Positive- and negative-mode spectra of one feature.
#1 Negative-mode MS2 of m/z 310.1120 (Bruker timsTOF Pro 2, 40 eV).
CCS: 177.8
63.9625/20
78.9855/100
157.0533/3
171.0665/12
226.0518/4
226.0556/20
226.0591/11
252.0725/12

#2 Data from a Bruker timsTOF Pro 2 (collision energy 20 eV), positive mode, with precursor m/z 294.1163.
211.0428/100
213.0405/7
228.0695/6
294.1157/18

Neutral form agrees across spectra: 311.1193 from 310.1120 as [M-H]-; 311.1196 from 294.1163 as [M+H-H2O]+.
Question: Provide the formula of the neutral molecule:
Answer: C15H21NO4S
Question: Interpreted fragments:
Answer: from the [M+H-H2O]+ precursor, 228.0695 C10H14NO3S+, 211.0428 C10H11O3S+
Question: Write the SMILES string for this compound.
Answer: CCc1ccc(C(=O)NC2CC(C)(O)C2)cc1S(C)(=O)=O
Question: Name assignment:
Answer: 4-ethyl-3-methanesulfonyl-N-[(1r,3s)-3-hydroxy-3-methylcyclobutyl]benzamide
